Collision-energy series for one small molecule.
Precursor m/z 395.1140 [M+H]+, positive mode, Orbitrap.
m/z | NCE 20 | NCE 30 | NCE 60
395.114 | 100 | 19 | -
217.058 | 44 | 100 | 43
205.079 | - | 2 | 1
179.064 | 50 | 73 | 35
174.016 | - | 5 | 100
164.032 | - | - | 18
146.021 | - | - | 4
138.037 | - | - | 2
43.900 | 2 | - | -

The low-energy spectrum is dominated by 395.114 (C18H18F3N4OS+), the high-energy spectrum by 174.016 (C7H3F3NO+).
Write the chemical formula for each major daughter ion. 217.058 C9H8F3N2O+, 179.064 C9H11N2S+, 174.016 C7H3F3NO+. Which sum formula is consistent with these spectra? C18H17F3N4OS. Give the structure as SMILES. n1cc(C(=O)NCCn2nc(C)c(-c3ccsc3)c2C)ccc1C(F)(F)F.
